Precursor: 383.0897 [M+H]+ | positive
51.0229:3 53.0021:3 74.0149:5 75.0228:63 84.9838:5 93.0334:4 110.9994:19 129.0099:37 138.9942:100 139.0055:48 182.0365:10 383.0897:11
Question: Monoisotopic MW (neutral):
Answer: 382.0833
Question: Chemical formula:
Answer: C19H15ClN4O3
Question: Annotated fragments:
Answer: 182.0365 C9H9ClNO+, 138.9942 C7H4ClO+, 110.9994 C6H4Cl+, 75.0228 C6H3+, 74.0149 C6H2+, 53.0021 C3HO+
Question: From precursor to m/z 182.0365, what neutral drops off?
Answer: C10H7N3O2
Question: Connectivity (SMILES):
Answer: c1(-c2nc(C#N)c(N3CCN(C(=O)c4cccc(Cl)c4)CC3)o2)ccco1
Question: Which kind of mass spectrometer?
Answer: Orbitrap ID-X, MSn scans merged into one pseudo-MS2
Question: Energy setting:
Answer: NCE 20/30/40/60 merged
